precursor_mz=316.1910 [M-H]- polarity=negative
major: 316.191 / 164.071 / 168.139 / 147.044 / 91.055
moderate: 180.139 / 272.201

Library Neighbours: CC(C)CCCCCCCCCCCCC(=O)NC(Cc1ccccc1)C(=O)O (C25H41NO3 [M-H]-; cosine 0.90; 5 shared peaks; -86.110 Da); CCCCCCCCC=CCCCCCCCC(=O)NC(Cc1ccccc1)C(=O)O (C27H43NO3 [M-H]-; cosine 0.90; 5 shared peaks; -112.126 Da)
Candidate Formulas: C13H28N5O2P (+0.7 ppm), C19H27NO3 (-2.6 ppm), C12H27N7OS (-4.7 ppm); 8 CHNOPSFCl formulas within 5 ppm
Formula: C19H27NO3
Class: Carboxylic acids and derivatives / Amino acids, peptides, and analogues
Groups: carboxylic acid, amide, benzene ring
Name: nateglinide
Smiles: CC(C)C1CCC(C(=O)NC(Cc2ccccc2)C(=O)O)CC1
Instrument: Orbitrap ID-X
Collision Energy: 30% (normalized)
